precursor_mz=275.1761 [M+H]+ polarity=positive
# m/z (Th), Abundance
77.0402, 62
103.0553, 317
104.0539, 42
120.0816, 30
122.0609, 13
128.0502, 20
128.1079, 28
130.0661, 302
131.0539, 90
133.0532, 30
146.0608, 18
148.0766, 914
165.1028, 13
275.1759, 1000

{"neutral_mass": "274.1681", "formula": "C16H22N2O2", "smiles": "O=C(CC1CCCC1)NC1CCCc2[nH]c(=O)ccc21", "instrument": "Bruker timsTOF Pro 2", "collision_energy": "20/40/60 eV combined", "ccs": "172.6"}
